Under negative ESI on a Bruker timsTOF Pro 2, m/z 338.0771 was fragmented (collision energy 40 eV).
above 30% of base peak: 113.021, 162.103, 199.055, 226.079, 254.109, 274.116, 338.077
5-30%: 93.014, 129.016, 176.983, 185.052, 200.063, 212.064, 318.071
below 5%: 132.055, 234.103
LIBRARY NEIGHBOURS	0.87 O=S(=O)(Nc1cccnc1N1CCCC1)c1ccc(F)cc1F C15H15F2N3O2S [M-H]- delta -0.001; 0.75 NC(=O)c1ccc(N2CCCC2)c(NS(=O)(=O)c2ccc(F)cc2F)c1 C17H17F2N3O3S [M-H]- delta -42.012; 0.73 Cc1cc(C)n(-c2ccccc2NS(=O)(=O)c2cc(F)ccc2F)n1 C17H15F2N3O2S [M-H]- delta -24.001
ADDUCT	[M-H]-
FORMULA	C15H15F2N3O2S
NEUTRAL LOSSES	FH (hydrogen fluoride) to 318.071
SMILES	O=S(=O)(Nc1cccnc1N1CCCC1)c1cc(F)ccc1F
